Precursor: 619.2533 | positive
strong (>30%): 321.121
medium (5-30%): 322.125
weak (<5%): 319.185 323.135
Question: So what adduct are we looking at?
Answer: [2M+Na]+
Question: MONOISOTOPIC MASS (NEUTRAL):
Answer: 298.1317
Question: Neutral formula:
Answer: C17H18N2O3
Question: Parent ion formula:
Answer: C34H36N4NaO6+
Question: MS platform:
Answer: Bruker timsTOF Pro 2
Question: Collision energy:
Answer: 20 eV
Question: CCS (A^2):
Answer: 252.3
